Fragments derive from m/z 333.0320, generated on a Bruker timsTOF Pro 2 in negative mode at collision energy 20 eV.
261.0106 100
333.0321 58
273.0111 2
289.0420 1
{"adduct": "[M-H]-", "neutral_mass": "334.0390", "formula": "C12H15ClN2O5S", "rdbe": "6", "smiles": "CNC(=O)c1cc(Cl)c(C)c(S(=O)(=O)NCCC(=O)O)c1"}
